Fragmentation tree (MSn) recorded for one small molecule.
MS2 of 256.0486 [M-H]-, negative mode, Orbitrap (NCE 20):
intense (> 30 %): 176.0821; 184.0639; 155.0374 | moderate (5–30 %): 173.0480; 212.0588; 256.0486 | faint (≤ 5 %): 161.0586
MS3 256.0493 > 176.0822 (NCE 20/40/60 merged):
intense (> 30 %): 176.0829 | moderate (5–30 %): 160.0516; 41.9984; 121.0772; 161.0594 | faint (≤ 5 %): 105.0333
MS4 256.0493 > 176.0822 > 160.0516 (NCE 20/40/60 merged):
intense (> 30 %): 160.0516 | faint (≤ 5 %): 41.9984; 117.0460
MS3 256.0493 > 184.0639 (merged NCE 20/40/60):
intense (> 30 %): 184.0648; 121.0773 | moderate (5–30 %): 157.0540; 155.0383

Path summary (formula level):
C10H11ClN3O3- -(CHClO2)-> C9H10N3O- -(CH4)-> C8H6N3O-
C10H11ClN3O3- -(C2O3)-> C8H11ClN3-
Question: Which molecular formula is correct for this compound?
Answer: C10H12ClN3O3
Question: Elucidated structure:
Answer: CC(C)c1ncc(Cl)c(C(=O)NCC(=O)O)n1
